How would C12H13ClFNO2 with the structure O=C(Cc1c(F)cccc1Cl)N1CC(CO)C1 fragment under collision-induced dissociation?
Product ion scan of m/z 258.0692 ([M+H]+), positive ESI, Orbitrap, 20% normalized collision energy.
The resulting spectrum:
large (> 30 %): m/z 88.0753, 258.0693
medium (5–30 %): m/z 143.0057
small (≤ 5 %): m/z 70.0648
